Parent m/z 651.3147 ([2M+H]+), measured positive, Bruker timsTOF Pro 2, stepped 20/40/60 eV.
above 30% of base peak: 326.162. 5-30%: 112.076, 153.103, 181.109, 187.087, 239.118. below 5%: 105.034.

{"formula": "C17H19N5O2", "smiles": "OC1(Cn2ccnn2)CCN(Cc2cc(-c3ccccc3)on2)C1", "name": "1-[(5-phenyl-1,2-oxazol-3-yl)methyl]-3-[(1H-1,2,3-triazol-1-yl)methyl]pyrrolidin-3-ol"}
